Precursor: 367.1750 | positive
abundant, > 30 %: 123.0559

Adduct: [M+H]+
Neutral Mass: 366.1667
Formula: C18H21F3N4O
Fragments: 123.0559 C6H7N2O+
Smiles: Cc1c(C(=O)N2CCN(Cc3ccc(C(F)(F)F)cc3)CC2)cnn1C
Instrument: Bruker timsTOF Pro 2
Collision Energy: 40 eV
Ccs: 189.9
